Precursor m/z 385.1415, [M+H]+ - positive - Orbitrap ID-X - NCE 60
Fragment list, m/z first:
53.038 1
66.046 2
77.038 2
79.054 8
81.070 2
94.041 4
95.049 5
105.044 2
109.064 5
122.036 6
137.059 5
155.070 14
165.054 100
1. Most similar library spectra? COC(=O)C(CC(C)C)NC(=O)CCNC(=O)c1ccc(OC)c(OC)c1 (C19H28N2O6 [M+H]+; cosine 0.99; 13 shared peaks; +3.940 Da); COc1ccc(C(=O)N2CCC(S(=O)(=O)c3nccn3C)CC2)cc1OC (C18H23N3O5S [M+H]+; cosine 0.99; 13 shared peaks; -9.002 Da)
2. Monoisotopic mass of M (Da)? 384.1355
3. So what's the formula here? C17H24N2O6S
4. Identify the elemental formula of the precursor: C17H25N2O6S+
5. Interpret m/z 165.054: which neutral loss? C8H16N2O3S
6. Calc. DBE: 7
7. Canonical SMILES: COc1ccc(C(=O)NCCC(=O)NC(CCSC)C(=O)O)cc1OC
